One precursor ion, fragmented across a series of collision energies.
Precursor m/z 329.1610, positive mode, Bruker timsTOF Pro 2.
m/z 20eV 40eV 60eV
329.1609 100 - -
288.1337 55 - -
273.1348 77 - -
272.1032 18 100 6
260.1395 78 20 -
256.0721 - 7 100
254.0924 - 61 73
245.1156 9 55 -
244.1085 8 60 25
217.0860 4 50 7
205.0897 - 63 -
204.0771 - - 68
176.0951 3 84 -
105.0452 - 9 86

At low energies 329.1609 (C17H21N4O3+) dominates the spectrum; 256.0721 (C13H10N3O3+) does so at high energies.
What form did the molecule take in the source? [M+H]+. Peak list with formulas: 273.1348 C14H17N4O2+, 256.0721 C13H10N3O3+, 204.0771 C10H10N3O2+, 176.0951 C10H12N2O+, 105.0452 C6H5N2+. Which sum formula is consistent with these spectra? C17H20N4O3. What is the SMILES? CCc1onc(C)c1NC(=O)c1cc(C(C)C)nc2onc(C)c12.
